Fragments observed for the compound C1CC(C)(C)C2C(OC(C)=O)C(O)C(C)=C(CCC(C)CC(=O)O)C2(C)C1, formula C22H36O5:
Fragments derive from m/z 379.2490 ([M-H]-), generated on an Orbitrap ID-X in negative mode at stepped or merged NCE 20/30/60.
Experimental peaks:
m/z	intensità	assegnazione
59.0134	45	C2H3O2-
135.0305	3
181.0864	4	C10H13O3-
287.2000	4	C19H27O2-
319.2258	100	C20H31O3-
379.2468	43	C22H35O5-
